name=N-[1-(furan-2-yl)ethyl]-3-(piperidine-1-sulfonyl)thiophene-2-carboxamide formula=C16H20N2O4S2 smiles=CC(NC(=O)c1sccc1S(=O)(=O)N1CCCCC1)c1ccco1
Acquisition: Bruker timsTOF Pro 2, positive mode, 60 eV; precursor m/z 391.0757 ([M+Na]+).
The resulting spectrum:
67.054 Th, 11 / 82.065 Th, 5 / 95.050 Th, 100 / 160.009 Th, 4 / 248.981 Th, 8
